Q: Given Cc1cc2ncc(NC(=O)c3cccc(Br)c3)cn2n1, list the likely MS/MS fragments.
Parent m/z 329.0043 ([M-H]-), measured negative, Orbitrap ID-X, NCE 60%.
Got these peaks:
BEGIN PEAKS
{41.9980, 7} CNO-
{78.9182, 100} Br-
{122.0354, 2}
{145.0400, 2}
{158.0227, 2} C7H2N4O-
{159.0305, 15} C7H3N4O-
{173.0461, 8} C8H5N4O-
{313.9804, 3} C13H7BrN4O-
END PEAKS
